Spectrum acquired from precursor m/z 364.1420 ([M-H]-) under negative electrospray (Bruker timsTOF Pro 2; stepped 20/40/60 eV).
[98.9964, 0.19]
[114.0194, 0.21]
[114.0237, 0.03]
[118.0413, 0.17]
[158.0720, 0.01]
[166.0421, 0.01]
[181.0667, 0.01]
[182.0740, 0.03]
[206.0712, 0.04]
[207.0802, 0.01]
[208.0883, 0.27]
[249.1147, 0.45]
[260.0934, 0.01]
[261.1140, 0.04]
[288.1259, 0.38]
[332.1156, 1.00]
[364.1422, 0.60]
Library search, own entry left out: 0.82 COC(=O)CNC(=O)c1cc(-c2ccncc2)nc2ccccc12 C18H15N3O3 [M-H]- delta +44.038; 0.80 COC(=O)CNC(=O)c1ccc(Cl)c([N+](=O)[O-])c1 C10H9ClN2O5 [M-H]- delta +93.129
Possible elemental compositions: C19H19N5O3 (+1.3 ppm), C11H23N7O5S (+3.1 ppm), C13H20N9O2P (+4.2 ppm), C19H19F4N3 (-6.1 ppm), C11H20FN7O6 (+9.2 ppm); 73 CHNOPSFCl formulas within 10 ppm
Which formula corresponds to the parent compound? C19H19N5O3
Which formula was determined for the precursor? C19H18N5O3-
Major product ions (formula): 332.1156 C18H14N5O2-; 288.1259 C17H14N5-; 249.1147 C15H13N4-; 114.0194 C4H4NO3-; 98.9964 C3HNO3-
Write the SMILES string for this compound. COC(=O)CNC(=O)c1cc(C2CC2)nc2c1c(C)nn2-c1ccccn1
